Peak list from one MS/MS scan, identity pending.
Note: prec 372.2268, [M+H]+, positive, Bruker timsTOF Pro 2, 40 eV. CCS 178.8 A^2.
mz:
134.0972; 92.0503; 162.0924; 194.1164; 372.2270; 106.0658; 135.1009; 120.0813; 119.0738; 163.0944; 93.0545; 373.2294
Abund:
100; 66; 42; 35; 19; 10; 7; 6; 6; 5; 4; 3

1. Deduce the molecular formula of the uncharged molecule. C19H28F3N3O
2. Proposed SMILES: FC(F)(F)CN1CCC(CCNC(=O)C(c2cccnc2)C(C)C)CC1
